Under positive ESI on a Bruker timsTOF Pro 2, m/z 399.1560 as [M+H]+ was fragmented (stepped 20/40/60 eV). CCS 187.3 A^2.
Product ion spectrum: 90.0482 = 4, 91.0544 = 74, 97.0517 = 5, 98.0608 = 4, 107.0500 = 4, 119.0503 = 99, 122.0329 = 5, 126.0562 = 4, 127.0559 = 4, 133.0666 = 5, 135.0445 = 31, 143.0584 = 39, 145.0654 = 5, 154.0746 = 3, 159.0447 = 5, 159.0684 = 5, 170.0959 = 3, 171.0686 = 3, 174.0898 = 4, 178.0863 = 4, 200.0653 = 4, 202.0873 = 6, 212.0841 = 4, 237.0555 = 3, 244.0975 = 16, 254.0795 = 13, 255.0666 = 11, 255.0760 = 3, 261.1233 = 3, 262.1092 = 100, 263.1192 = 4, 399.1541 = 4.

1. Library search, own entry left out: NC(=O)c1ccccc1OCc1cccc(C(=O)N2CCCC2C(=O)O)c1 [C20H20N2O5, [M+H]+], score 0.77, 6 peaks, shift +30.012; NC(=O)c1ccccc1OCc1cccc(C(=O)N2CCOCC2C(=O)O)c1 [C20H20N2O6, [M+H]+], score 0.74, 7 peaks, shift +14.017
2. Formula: C21H22N2O6
3. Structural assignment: NC(=O)c1ccccc1OCc1cccc(C(=O)N2CCOC(CC(=O)O)C2)c1
